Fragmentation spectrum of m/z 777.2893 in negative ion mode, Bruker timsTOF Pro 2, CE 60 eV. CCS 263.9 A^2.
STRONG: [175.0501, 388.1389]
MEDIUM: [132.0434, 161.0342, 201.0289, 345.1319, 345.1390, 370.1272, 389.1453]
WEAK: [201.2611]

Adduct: [2M-H]-
Neutral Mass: 389.1488
Formula: C21H19N5O3
Fragments: 175.0501 C9H7N2O2-
Smiles: O=C(Cn1c(=O)[nH]c(=O)c2ccccc21)NCc1ccc(Cn2ccnc2)cc1
Name: 2-(2,4-dioxo-1,2,3,4-tetrahydroquinazolin-1-yl)-N-({4-[(1H-imidazol-1-yl)methyl]phenyl}methyl)acetamide
